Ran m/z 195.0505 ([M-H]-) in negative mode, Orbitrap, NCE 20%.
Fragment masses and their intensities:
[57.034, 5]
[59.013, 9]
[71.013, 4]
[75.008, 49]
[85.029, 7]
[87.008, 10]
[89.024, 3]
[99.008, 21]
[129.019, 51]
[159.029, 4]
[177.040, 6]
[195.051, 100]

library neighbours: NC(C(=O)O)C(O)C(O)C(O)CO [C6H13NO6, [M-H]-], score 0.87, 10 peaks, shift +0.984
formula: C6H12O7
fragments: 129.019 C5H5O4-, 99.008 C4H3O3-, 87.008 C3H3O3-, 75.008 C2H3O3-, 59.013 C2H3O2-
class: Organooxygen compounds / Carbohydrates and carbohydrate conjugates
np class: Carbohydrates / Saccharides / Monosaccharides
groups: carboxylic acid, alcohol
smiles: O=C(O)C(O)C(O)C(O)C(O)CO
name: gluconic acid
